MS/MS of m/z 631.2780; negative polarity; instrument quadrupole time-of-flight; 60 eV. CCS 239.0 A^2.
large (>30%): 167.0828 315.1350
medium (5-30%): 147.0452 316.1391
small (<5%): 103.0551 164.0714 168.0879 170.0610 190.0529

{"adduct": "[2M-H]-", "neutral_mass": "316.1423", "formula": "C17H20N2O4", "precursor_ion": "C34H39N4O8-", "smiles": "CCC(C)c1cc(C(=O)NC(CC(=O)O)c2ccccc2)on1"}
